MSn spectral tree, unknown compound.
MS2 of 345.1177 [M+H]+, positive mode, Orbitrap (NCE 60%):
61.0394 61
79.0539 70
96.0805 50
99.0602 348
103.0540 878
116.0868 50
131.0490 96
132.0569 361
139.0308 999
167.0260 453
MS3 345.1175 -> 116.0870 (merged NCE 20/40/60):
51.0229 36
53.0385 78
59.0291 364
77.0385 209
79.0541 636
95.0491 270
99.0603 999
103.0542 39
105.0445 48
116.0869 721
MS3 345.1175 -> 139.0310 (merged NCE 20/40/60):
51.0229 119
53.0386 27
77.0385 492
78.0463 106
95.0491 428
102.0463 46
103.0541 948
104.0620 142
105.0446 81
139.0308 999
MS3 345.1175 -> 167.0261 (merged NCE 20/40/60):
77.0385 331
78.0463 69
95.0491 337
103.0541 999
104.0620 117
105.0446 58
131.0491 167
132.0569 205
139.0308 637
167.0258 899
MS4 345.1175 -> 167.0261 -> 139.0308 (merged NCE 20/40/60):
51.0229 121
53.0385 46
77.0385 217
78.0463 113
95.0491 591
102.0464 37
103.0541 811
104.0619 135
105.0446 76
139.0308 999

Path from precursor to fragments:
C16H20ClF2N2O2+ -(C10H9ClFNO2)-> C6H11FN+
C16H20ClF2N2O2+ -(C8H12F2N2O2)-> C8H8Cl+
C16H20ClF2N2O2+ -(C7H12F2N2O)-> C9H8ClO+ -(CO)-> C8H8Cl+
Elemental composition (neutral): C16H19ClF2N2O2
In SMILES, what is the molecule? O=C(NC1CCC(F)(F)CC1)NC1CCOc2c(Cl)cccc21
